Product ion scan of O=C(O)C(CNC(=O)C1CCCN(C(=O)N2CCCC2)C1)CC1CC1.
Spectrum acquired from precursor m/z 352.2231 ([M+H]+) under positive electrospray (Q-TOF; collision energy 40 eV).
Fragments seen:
{"mz": [209.129, 193.171, 181.135, 156.066, 155.082, 139.088, 128.072, 112.076, 109.065, 98.061, 84.082, 81.070], "intensity": [949, 549, 257, 322, 798, 181, 294, 691, 318, 999, 596, 423]}
CCS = 188.6
